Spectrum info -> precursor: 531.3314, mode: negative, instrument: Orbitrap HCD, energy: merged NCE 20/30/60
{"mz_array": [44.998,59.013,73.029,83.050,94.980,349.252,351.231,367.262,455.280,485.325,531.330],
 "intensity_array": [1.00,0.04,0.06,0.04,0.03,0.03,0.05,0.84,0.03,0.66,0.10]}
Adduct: [M+HCOO]-
Formula: C30H46O5
Rdbe: 8
Name: 11-Anhydro-16-oxoalisol A
Smiles: CC(CC(O)C(O)C(C)(C)O)C1=C2C=CC3C4(C)CCC(=O)C(C)(C)C4CCC3(C)C2(C)CC1=O
